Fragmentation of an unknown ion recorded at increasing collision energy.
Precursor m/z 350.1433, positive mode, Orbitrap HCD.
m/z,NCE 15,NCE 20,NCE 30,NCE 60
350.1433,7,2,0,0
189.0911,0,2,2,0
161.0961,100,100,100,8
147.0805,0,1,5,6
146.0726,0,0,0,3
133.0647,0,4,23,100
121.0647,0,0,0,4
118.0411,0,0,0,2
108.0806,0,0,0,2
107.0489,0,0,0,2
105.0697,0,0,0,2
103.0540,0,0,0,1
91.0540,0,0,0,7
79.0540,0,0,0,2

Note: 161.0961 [C11H13O+] is the top peak at low CE, replaced by 133.0647 [C9H9O+] once the energy is high.
1. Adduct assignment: [M+H]+
2. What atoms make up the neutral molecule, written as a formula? C18H23NO4S
3. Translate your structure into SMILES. C(=O)(N1CC2CCS(=O)(=O)C2C1)C1(c2ccc(OC)cc2)CCC1
